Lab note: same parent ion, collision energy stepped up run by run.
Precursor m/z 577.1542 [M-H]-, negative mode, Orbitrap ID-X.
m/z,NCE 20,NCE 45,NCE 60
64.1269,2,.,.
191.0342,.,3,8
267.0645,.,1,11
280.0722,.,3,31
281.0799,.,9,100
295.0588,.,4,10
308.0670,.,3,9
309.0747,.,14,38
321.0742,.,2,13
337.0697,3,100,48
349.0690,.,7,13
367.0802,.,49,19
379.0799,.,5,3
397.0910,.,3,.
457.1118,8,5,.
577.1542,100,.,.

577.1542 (C27H29O14-) rules the low-energy spectrum, and 281.0799 (C17H13O4-) rules the high-energy one.
What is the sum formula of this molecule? C27H30O14. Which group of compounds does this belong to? Flavonoids / Flavonoid glycosides. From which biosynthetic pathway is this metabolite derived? Shikimates and Phenylpropanoids > Flavonoids. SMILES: O=c1cc(-c2ccccc2)oc2c(C3OC(CO)C(O)C(O)C3O)c(O)c(C3OC(CO)C(O)C(O)C3O)c(O)c12. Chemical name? chrisin-6,8-C-glycoside.
